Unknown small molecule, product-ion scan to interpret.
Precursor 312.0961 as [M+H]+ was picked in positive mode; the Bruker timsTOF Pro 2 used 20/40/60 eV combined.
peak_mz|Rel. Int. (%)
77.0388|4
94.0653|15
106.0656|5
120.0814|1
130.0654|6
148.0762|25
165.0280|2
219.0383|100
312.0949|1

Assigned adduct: [M+H]+. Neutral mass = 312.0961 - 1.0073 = 311.0888 Da.
Candidate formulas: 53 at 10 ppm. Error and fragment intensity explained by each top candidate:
C14H12F3N3O2 +2.1 ppm, 100%
C12H9N9O2 +2.9 ppm, 100%
C16H13N3O4 -5.7 ppm, 100%
Fragment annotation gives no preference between C14H12F3N3O2 and C12H9N9O2; C14H12F3N3O2 is the formula (+2.1 ppm, RDBE 9).
Identify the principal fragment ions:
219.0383 C8H6F3N2O2+, loss of C6H7N
148.0762 C9H10NO+, loss of C5H3F3N2O
130.0654 C9H8N+, loss of C5H5F3N2O2
106.0656 C7H8N+, loss of C7H5F3N2O2
94.0653 C6H8N+, loss of C8H5F3N2O2
77.0388 C6H5+, loss of C8H8F3N3O2; phenyl
Here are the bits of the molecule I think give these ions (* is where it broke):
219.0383 *C(=O)CCn1nc(C(F)(F)F)ccc1=O
148.0762 *CCC(=O)Nc1ccccc1
94.0653 *Nc1ccccc1
77.0388 *c1ccccc1
Confirmed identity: 3-[6-oxo-3-(trifluoromethyl)-1,6-dihydropyridazin-1-yl]-N-phenylpropanamide, C14H12F3N3O2, O=C(CCn1nc(C(F)(F)F)ccc1=O)Nc1ccccc1
